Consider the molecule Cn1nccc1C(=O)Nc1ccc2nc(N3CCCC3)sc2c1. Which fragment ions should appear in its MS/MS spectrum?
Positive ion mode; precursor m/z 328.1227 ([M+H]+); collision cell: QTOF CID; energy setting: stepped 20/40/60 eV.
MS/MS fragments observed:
# ABUNDANT, above 30% of base peak
246.0700 [C12H12N3OS+] 328.1240 [C16H18N5OS+]
# LESS ABUNDANT, 5-30%
109.0401 [C5H5N2O+] 177.0144 [C8H5N2OS+] 204.0231 [C9H6N3OS+] 286.0761 [C13H12N5OS+]
# LOW ABUNDANCE, below 5%
192.0232 [C8H6N3OS+] 218.0749 [C11H12N3S+] 219.0823 244.0545 [C12H10N3OS+]
